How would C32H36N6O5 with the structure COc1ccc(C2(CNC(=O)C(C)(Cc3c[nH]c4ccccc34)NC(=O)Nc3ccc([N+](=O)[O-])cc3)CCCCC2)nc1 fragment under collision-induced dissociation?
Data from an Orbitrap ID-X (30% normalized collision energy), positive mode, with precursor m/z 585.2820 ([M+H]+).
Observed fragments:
S 30-100%: 173.1075 [C11H13N2+], 221.1651 [C13H21N2O+], 247.1442 [C14H19N2O2+]
M 5-30%: 184.0758 [C12H10NO+], 204.1385 [C13H18NO+], 290.1867 [C16H24N3O2+], 421.2600 [C25H33N4O2+]
W 0-5%: 404.2334 [C25H30N3O2+]
